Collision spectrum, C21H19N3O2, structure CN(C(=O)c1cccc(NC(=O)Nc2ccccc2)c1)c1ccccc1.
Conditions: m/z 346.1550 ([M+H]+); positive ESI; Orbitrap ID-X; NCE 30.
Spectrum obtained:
346.1549	0.04 C21H20N3O2+
253.0973	1.00 C15H13N2O2+
239.0817	0.37 C14H11N2O2+
146.0237	0.20 C8H4NO2+
134.0601	0.10 C8H8NO+
94.0651	0.64 C6H8N+
